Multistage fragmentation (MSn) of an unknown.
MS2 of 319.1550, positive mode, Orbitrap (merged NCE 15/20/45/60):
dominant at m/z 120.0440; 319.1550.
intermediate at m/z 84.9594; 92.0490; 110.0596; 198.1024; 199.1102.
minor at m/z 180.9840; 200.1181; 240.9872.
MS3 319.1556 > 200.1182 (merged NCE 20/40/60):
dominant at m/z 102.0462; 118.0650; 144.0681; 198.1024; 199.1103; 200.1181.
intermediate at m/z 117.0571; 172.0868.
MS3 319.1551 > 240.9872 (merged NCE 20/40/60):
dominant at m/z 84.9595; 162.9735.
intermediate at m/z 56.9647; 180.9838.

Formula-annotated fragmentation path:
C19H19N4O+ -(C7H5NO)-> C12H14N3+
Question: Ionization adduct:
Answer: [M+H]+
Question: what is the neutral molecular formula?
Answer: C19H18N4O
Question: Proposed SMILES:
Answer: Cc1ccc(C(=O)N2CCCn3cc(-c4ccccc4)nc32)cn1
Question: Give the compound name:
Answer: 2-METHYL-5-{2-PHENYL-5H,6H,7H,8H-IMIDAZO[1,2-A]PYRIMIDINE-8-CARBONYL}PYRIDINE
